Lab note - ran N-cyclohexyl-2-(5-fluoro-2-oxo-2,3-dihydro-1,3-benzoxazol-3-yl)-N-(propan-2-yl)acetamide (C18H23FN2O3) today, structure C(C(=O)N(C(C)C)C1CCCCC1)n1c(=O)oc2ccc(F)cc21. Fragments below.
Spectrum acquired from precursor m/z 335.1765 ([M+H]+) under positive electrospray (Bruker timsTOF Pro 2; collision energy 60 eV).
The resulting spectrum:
# Tall (above 30% of base peak)
95.030, 166.031, 122.041
# Medium (5-30%)
102.035, 75.024
# Short (below 5%)
74.016
CCS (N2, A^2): 176.7
